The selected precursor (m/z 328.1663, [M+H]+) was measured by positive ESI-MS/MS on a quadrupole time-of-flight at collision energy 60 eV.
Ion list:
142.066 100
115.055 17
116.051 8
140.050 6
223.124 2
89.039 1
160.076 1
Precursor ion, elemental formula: C18H22N3O3+. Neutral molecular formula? C18H21N3O3. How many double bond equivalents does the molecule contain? 10. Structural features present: amide; methoxy; benzene ring; pyridine; pyrrolidine. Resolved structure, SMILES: C(N)(=O)C1(COC)CCCN1C(=O)c1ccc2cc(C)ccc2n1.
